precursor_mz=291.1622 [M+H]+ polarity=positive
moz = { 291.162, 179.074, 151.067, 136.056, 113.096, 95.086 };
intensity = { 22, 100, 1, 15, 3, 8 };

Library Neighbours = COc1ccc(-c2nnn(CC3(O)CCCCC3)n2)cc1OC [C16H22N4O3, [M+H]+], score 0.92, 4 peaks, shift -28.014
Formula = C15H19FN4O
Fragments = 179.074 C8H8FN4+, 95.086 C7H11+
Smiles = Cc1cc(-c2nnn(CC3(O)CCCCC3)n2)ccc1F
Instrument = Bruker timsTOF Pro 2
Collision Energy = 20 eV
Ccs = 171.4
